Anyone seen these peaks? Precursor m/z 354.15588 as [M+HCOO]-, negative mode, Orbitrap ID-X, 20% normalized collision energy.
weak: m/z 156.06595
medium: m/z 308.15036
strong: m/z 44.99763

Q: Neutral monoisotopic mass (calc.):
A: 309.1576
Q: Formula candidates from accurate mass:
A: C16H23NO5 (+0.2 ppm), C9H23N7O3S (-2.0 ppm), C17H27NS2 (-2.6 ppm), C17H24FNOS (+4.6 ppm); 11 CHNOPSFCl formulas within 5 ppm
Q: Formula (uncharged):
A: C16H23NO5
Q: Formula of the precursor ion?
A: C17H24NO7-
Q: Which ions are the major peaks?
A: 308.15036 C16H22NO5-
Q: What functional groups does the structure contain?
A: amide, alcohol, methoxy, benzene ring
Q: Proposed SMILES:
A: COc1ccc(CC(=O)NCC2(O)CCOCC2)cc1OC
